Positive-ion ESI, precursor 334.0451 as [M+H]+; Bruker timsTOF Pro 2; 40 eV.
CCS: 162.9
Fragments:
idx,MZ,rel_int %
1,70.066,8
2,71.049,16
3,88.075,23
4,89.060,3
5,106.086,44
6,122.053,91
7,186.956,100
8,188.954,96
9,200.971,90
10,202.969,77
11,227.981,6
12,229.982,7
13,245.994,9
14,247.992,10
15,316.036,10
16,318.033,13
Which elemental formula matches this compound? C13H17BrFNO3. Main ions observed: 200.971 C8H7BrF+, 186.956 C7H5BrF+, 122.053 C8H7F+, 106.086 C4H12NO2+, 88.075 C4H10NO+. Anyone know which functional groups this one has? amide; alcohol; benzene ring; aryl fluoride; aryl bromide. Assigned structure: CC(CO)(CO)NC(=O)CCc1ccc(Br)cc1F.
